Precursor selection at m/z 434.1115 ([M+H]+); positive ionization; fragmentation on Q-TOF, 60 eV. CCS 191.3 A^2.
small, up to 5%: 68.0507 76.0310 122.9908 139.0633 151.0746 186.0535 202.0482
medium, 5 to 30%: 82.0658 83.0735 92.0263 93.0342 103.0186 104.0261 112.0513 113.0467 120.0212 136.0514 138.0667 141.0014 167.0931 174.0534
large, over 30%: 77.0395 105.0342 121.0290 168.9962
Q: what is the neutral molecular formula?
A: C16H18F3N5O4S
Q: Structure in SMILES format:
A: O=C(NCC(F)(F)F)c1cccc(S(=O)(=O)N2CCCC(c3nc(=O)[nH][nH]3)C2)c1
Q: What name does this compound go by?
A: 3-{[3-(5-oxo-2,5-dihydro-1H-1,2,4-triazol-3-yl)piperidin-1-yl]sulfonyl}-N-(2,2,2-trifluoroethyl)benzamide
